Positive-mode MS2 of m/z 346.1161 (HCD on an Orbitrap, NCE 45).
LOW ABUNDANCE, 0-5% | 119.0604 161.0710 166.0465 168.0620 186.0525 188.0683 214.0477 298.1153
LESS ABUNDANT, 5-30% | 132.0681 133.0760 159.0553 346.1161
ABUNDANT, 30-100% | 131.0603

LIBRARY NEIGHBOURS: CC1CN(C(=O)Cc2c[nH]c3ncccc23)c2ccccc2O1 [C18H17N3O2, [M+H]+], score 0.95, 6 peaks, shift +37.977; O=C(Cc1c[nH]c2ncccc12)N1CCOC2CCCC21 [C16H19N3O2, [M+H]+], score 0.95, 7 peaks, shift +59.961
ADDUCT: [M+H]+
NEUTRAL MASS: 345.1089
CANDIDATE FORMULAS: C18H14F3N3O (-0.2 ppm), C10H16ClF4N7 (-1.0 ppm), C20H18ClF2N (-2.2 ppm), C15H15F4N3O2 (-3.5 ppm); 38 CHNOPSFCl formulas within 5 ppm
FORMULA: C18H14F3N3O
PRECURSOR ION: C18H15F3N3O+
SMILES: O=C(Cc1c[nH]c2ncccc12)N1CCc2c1cccc2C(F)(F)F
